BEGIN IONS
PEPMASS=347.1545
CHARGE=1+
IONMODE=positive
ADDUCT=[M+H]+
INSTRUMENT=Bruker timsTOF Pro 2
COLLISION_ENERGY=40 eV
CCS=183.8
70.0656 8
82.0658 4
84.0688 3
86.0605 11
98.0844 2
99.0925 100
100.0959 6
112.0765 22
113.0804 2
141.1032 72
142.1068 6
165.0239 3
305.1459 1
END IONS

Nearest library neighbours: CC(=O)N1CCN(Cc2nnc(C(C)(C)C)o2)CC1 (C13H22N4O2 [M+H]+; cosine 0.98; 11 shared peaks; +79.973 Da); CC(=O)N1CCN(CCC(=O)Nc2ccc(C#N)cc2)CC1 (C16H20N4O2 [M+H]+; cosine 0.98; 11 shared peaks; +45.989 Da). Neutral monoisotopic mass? 346.1463. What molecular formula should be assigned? C17H22N4O2S. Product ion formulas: 141.1032 C7H13N2O+; 112.0765 C6H10NO+; 99.0925 C5H11N2+. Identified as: 2-(4-acetylpiperazin-1-yl)-N-[2-(1,3-benzothiazol-2-yl)ethyl]acetamide. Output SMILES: CC(=O)N1CCN(CC(=O)NCCc2nc3ccccc3s2)CC1.
